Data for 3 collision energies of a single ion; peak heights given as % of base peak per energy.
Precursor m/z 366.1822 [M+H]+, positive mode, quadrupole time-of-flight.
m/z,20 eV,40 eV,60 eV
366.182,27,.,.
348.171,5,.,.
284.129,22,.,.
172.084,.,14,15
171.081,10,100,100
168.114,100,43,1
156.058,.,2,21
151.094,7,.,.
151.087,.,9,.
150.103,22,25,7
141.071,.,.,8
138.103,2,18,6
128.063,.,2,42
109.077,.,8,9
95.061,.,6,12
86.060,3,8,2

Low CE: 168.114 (C8H14N3O+) most intense. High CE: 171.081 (C12H11O+) most intense.
Which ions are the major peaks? 284.129 C17H18NO3+; 171.081 C12H11O+; 168.114 C8H14N3O+; 156.058 C9H6N3+; 150.103 C8H12N3+; 138.103 C7H12N3+; 128.063 C10H8+; 95.061 C5H7N2+
What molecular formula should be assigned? C21H23N3O3
Canonical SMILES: COc1ccc2cccc(CC(=O)NC3CCOC3c3cnn(C)c3)c2c1
